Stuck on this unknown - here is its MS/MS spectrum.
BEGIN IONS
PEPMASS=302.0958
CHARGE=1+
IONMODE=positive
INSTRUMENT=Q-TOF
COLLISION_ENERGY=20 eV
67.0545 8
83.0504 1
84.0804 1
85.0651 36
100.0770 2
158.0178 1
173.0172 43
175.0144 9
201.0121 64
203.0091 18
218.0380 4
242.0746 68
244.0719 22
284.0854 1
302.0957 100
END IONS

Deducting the [M+H]+ adduct from the precursor gives 302.0958 - 1.0073 = 301.0885 Da.
Exam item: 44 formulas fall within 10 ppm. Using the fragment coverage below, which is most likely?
C14H17ClFNO3 +1.4 ppm, 94%
C13H17FNO4P +2.0 ppm, 94%
C8H12FN9OS +5.2 ppm, 94%
C13H17FNO4P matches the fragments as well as C14H17ClFNO3; still, the formula is C14H17ClFNO3 (+1.4 ppm, RDBE 6).
Annotated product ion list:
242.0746 C12H14ClFNO+, loss of C2H4O2
218.0380 C9H10ClFNO2+, loss of C5H8O
201.0121 C9H7ClFO2+, loss of C5H11NO
173.0172 C8H7ClFO+, loss of C6H11NO2
85.0651 C5H9O+, loss of C9H9ClFNO2
67.0545 C5H7+, loss of C9H11ClFNO3
Here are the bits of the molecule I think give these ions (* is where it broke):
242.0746 *C(NC1CCCOC1)c1ccc(Cl)c(F)c1
218.0380 *NC(C(=O)OC)c1ccc(Cl)c(F)c1
201.0121 *C(C(=O)OC)c1ccc(Cl)c(F)c1
173.0172 *C(=O)C(*)c1ccc(Cl)c(F)c1
The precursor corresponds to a C14H17ClFNO3 species with structure c1(F)cc(C(NC2CCCOC2)C(=O)OC)ccc1Cl.
